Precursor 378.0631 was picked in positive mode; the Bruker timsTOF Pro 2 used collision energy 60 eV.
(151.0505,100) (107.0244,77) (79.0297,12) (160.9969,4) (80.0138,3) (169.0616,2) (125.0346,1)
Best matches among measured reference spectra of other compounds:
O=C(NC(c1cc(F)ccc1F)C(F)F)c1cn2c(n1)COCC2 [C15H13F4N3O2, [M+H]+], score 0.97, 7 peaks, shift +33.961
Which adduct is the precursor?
[M+H]+
Which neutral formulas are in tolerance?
C12H16ClN5O5S (-0.6 ppm), C15H12ClF4N3O2 (+1.1 ppm), C13H17ClF4NO3P (-3.3 ppm), C9H17Cl2F4N3O4 (+6.9 ppm), C11H16F4N3O3PS (-7.4 ppm); 151 CHNOPSFCl formulas within 10 ppm
Top-ranked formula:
C15H12ClF4N3O2
Which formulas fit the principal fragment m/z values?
151.0505 C7H7N2O2+; 107.0244 C5H3N2O+
Top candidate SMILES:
O=C(NC(c1ccc(F)c(Cl)c1)C(F)(F)F)c1cn2c(n1)COCC2
